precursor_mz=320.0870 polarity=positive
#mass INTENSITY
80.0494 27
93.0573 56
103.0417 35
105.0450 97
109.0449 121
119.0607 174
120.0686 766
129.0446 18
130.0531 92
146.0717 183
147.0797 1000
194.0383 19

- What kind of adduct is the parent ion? [M+H]+
- Which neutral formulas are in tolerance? C15H11F6N (+0.5 ppm), C15H14FN3O2S (+2.0 ppm), C15H17N3OS2 (-5.0 ppm), C13H18ClNO6 (-8.0 ppm), C8H19FN3O5PS (+9.5 ppm); 64 CHNOPSFCl formulas within 10 ppm
- Predicted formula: C15H14FN3O2S
- Which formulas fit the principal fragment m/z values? 146.0717 C8H8N3+; 130.0531 C8H6N2+; 119.0607 C7H7N2+; 109.0449 C7H6F+
- Are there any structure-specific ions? 109.0449 = fluorobenzyl
- What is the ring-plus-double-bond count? 10
- Which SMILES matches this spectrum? n1cc2cc(NS(=O)(=O)Cc3ccc(F)cc3)c(C)cc2[nH]1
- Which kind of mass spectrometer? Bruker timsTOF Pro 2
- Collision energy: 40 eV
- CCS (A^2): 173.1
